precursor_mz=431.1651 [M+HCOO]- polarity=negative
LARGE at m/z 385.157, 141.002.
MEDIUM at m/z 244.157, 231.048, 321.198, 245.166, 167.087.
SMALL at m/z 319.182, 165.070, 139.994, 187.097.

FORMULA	C21H26N2O3S
FRAGMENTS	385.157 C21H25N2O3S-, 245.166 C15H21N2O-, 231.048 C13H11O2S-, 141.002 C6H5O2S-
RDBE	10
SMILES	NCC1CCC(NC(=O)c2cccc(CS(=O)(=O)c3ccccc3)c2)CC1
INSTRUMENT	Bruker timsTOF Pro 2
COLLISION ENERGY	40 eV
CCS	201.2
